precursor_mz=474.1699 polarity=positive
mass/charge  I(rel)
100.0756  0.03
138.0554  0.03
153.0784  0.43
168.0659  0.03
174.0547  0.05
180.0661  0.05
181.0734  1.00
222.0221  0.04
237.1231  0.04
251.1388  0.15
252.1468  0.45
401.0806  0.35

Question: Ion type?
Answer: [M+H]+
Question: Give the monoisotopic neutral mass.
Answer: 473.1621
Question: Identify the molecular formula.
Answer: C23H27N3O6S
Question: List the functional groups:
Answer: amide, methoxy, aniline nitrogen, sulfonamide, benzene ring, pyridine
Question: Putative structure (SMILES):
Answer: CCN(CC)C(=O)c1cc(NS(=O)(=O)c2ccc3[nH]c(=O)cc(C)c3c2)c(OC)c(OC)c1
Question: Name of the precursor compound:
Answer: N,N-diethyl-3,4-dimethoxy-5-{[(4-methyl-2-oxo-1,2-dihydroquinolin-6-yl)sulfonyl]amino}benzamide
Question: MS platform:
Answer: Orbitrap ID-X
Question: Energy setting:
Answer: 30% (normalized)
